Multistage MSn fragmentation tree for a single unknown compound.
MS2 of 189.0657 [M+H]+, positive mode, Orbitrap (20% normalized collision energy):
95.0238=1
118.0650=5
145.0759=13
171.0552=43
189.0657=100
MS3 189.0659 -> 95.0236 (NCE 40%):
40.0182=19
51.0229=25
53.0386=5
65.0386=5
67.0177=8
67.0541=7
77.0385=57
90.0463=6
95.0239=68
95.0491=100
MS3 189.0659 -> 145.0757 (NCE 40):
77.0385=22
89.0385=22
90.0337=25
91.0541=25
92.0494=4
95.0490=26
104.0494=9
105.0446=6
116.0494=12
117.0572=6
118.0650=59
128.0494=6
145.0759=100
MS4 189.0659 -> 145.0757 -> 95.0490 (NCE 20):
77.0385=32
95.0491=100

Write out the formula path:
C10H9N2O2+ -(C6H6O)-> C4H3N2O+
C10H9N2O2+ -(CO2)-> C9H9N2+
FORMULA: C10H8N2O2
CLASS: Organoheterocyclic compounds > Azoles
SMILES: O=C(O)c1ccnn1-c1ccccc1
